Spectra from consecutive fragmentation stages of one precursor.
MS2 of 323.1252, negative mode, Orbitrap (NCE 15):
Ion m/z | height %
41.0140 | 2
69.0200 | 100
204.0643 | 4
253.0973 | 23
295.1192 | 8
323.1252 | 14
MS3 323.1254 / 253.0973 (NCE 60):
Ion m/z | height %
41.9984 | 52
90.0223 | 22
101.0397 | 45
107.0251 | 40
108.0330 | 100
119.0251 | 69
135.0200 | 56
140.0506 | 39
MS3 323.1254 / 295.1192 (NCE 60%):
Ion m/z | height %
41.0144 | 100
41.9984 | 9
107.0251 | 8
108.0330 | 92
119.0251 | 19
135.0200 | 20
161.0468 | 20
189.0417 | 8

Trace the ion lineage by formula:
C16H15N6O2-, minus CH2N4 gives C15H13N2O2-
C16H15N6O2-, minus N2 gives C16H15N4O2-
1. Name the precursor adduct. [M-H]-
2. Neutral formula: C16H16N6O2
3. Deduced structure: COc1ncccc1NC(=O)C(Cc1ccccc1)n1cnnn1
